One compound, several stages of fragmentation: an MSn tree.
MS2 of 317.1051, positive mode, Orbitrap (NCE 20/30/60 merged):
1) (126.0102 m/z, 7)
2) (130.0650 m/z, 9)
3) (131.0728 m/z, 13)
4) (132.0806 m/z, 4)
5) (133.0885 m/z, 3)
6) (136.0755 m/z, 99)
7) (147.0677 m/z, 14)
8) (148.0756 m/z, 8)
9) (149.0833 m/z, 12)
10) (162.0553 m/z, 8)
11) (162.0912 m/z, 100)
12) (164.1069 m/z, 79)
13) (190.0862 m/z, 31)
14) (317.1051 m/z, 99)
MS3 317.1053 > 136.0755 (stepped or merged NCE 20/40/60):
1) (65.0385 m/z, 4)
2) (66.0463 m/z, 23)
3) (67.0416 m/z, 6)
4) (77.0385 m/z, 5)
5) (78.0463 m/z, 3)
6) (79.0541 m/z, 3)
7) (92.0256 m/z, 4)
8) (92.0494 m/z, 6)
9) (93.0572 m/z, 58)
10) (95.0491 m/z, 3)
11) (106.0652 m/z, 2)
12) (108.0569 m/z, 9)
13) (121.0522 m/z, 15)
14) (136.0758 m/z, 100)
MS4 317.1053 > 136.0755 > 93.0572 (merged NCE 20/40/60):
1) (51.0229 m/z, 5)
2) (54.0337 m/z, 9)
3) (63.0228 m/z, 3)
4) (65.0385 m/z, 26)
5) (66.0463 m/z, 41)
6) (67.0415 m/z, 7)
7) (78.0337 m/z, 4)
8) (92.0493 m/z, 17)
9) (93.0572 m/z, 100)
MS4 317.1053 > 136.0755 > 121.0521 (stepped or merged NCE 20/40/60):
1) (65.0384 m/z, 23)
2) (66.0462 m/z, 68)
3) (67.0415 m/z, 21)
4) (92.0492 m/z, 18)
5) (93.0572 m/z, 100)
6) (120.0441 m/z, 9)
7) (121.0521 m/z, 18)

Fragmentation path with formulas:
C17H18ClN2O2+ -(C9H8ClNO)-> C8H10NO+ -(C2H3O)-> C6H7N+
C17H18ClN2O2+ -(C9H8ClNO)-> C8H10NO+ -(CH3)-> C7H7NO+
adduct: [M+H]+
formula: C17H17ClN2O2
smiles: COc1ccc2c(c1)CCCN2C(=O)Nc1ccc(Cl)cc1
